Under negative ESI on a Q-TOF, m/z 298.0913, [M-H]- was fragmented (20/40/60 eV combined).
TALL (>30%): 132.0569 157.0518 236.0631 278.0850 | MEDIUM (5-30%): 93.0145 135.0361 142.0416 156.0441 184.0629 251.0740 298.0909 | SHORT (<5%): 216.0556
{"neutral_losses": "FH (hydrogen fluoride) to 278.0850", "formula": "C15H11F2N5", "smiles": "NC1=Nc2nc3ccccc3n2C(c2ccc(F)cc2F)N1", "name": "13-(2,4-difluorophenyl)-1,8,10,12-tetraazatricyclo[7.4.0.0,2,7]trideca-2,4,6,8,10-pentaen-11-amine"}
